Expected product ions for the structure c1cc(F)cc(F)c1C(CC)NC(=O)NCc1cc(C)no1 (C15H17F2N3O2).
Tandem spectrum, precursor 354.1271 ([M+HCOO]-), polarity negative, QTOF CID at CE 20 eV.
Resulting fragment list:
Tall (> 30 %)	136.0524 / 225.1036 / 308.1220
Medium (5–30 %)	288.1151
Short (≤ 5 %)	111.0565 / 151.0580 / 184.0776 / 268.1101
Ion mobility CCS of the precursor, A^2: 182.5
